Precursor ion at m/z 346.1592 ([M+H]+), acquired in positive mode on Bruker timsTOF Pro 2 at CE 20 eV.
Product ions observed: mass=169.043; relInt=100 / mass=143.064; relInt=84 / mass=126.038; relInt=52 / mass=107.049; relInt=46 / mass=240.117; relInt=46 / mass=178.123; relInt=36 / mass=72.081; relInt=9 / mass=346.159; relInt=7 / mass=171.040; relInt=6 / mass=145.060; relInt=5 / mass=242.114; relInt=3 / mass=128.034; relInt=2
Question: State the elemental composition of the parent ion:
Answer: C18H24N3O2S+
Question: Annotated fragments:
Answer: 169.043 C7H9N2OS+, 143.064 C6H11N2S+, 126.038 C6H8NS+
Question: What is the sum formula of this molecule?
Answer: C18H23N3O2S
Question: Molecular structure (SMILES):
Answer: Cc1csc(C(C)NC(=O)N(Cc2ccc(O)cc2)CC2CC2)n1
